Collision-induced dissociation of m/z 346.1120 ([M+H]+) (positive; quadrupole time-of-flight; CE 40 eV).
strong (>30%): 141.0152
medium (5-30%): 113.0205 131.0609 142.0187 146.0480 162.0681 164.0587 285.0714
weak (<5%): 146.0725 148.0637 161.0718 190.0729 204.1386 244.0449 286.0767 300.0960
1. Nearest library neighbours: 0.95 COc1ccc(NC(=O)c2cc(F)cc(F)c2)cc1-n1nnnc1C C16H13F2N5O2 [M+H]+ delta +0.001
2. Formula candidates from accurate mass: C16H13F2N5O2 (+2.9 ppm), C13H17F2N5O2S (-6.9 ppm), C9H18F2N5O5P (+9.7 ppm); 72 CHNOPSFCl formulas within 10 ppm
3. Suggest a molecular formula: C16H13F2N5O2
4. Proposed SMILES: COc1ccc(NC(=O)c2ccc(F)c(F)c2)cc1-n1nnnc1C
